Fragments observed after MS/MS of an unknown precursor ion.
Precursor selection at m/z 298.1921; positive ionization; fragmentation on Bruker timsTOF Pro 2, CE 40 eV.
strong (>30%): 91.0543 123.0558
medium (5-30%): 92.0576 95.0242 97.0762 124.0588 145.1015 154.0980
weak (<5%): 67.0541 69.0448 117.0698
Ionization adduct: [M+H]+
Which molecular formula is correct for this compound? C18H23N3O
Annotated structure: CCn1cc(C(=O)N(C)C2CCCC2c2ccccc2)cn1
